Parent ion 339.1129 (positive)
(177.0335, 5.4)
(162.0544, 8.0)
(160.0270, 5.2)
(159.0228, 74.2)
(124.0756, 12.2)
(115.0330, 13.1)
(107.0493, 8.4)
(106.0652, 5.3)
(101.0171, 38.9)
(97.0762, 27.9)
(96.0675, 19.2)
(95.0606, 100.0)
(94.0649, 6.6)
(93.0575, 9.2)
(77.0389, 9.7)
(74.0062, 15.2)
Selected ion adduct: [M+H]+
MONOISOTOPIC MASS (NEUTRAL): 338.1049
Candidate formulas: C14H15F5N2O2 (+0.8 ppm), C14H24ClFN2S2 (+0.8 ppm), C14H18N4O4S (+2.2 ppm); 82 CHNOPSFCl formulas within 10 ppm
What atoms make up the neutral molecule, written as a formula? C14H18N4O4S
Product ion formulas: 124.0756 C7H10NO+, 115.0330 C4H7N2S+, 107.0493 C7H7O+, 101.0171 C3H5N2S+, 97.0762 C5H9N2+, 95.0606 C5H7N2+, 93.0575 C6H7N+, 77.0389 C6H5+
Functional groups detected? amide, methoxy, sulfonamide, benzene ring, imidazole
Write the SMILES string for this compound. COc1cccc(NC(=O)CNS(=O)(=O)c2cn(C)c(C)n2)c1
Title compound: 2-(1,2-dimethyl-1H-imidazole-4-sulfonamido)-N-(3-methoxyphenyl)acetamide
Instrument: Bruker timsTOF Pro 2
Energy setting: 60 eV
Collision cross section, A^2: 180.9
